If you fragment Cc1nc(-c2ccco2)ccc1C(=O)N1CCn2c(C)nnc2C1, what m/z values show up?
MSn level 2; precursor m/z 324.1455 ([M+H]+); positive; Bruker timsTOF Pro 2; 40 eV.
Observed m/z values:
-----
103.055: 0.19
130.066: 0.33
131.050: 0.07
137.082: 0.05
140.050: 0.10
158.061: 0.52
186.056: 1.00
188.071: 0.06
198.057: 0.02
213.067: 0.14
241.097: 0.02
324.146: 0.05
-----
